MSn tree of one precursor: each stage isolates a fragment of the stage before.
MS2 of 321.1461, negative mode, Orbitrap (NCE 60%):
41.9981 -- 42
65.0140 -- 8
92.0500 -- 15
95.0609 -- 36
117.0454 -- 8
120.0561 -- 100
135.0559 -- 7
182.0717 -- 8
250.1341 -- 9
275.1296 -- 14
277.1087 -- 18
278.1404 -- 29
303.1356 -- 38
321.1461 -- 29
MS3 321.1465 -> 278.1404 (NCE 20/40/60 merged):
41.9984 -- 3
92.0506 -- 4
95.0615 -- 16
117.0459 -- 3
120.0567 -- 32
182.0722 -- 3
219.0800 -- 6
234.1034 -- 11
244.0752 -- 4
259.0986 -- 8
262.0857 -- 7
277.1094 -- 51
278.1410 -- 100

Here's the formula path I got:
C17H17N6O- -(CHNO)-> C16H16N5-
1. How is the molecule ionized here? [M-H]-
2. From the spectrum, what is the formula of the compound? C17H18N6O
3. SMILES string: Cc1cc(Nc2ccc(C(N)=O)cc2)nc(-n2nc(C)cc2C)n1
